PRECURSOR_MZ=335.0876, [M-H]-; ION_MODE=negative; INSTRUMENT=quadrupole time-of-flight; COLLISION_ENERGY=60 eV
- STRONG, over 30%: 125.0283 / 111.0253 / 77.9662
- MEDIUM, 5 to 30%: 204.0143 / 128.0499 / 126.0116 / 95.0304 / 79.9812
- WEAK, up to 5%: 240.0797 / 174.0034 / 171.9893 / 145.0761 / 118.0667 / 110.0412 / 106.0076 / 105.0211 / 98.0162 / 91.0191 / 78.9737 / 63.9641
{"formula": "C16H17FN2O3S", "smiles": "COc1ccc(F)cc1S(=O)(=O)NC1Cc2ccccc2C1N"}
